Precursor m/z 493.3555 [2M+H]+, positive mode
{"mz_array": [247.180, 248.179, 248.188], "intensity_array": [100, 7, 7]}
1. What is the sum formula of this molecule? C15H22N2O
2. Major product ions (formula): 247.180 C15H23N2O+
3. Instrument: Bruker timsTOF Pro 2
4. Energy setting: 20 eV
5. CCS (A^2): 218.4
